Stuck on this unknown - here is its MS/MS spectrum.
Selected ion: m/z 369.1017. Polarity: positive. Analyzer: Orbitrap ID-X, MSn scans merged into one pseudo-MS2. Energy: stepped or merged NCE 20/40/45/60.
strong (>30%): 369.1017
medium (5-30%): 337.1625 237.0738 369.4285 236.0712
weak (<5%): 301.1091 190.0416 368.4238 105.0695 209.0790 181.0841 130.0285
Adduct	[M+Na]+
Neutral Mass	346.1129
Precursor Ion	C18H16F2N2NaO3+
Formula	C18H16F2N2O3
Rdbe	11
Groups	amide; lactam; methoxy; benzene ring; aryl fluoride
Smiles	COc1ccc(NC(=O)c2c(F)cccc2F)cc1N1CCCC1=O
Name	2,6-difluoro-N-[4-methoxy-3-(2-oxopyrrolidin-1-yl)phenyl]benzamide
